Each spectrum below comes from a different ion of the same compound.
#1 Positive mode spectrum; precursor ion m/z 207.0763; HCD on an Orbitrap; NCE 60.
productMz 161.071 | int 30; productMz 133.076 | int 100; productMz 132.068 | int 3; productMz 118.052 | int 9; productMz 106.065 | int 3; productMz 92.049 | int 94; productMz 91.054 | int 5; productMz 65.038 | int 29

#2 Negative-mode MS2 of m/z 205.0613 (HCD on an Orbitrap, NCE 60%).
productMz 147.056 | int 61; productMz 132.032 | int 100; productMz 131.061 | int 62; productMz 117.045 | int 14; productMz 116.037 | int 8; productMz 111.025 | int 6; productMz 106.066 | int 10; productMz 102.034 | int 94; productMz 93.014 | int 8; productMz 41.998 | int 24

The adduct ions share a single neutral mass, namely 206.0690 from 207.0763 as [M+H]+, 206.0686 from 205.0613 as [M-H]-.
FORMULA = C10H10N2O3
FRAGMENTS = from the [M-H]- precursor, 147.056 C8H7N2O-; 132.032 C7H4N2O-; 131.061 C8H7N2-; 117.045 C7H5N2-; 41.998 CNO-
SMILES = c1(=O)n(C)c2ccccc2n1CC(=O)O
